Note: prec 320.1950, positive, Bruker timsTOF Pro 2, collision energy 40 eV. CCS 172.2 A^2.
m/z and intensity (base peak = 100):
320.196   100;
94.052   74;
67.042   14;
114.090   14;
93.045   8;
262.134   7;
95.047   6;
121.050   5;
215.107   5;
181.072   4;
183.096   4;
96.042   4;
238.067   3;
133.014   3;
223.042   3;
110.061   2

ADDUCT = [M+Na]+
FORMULA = C15H27N3O3
SMILES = COCCN1CCCN(C(=O)N(C)C2CCCC2)CC1=O
